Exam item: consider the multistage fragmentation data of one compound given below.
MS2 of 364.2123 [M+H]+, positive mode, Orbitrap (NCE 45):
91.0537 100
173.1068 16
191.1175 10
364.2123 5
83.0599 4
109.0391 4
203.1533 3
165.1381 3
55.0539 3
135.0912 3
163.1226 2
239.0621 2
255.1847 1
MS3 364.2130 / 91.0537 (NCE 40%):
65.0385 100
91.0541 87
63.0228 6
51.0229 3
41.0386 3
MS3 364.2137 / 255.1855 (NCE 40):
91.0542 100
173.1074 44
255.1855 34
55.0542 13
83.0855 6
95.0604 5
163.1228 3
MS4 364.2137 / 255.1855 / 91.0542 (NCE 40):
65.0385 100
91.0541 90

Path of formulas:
C21H26N5O+, minus C14H19N5O gives C7H7+
Question: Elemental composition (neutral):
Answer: C21H25N5O
Question: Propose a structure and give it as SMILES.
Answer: Cn1cc(C(=O)Nc2cnn(Cc3ccccc3)c2)c(C2CCCCC2)n1
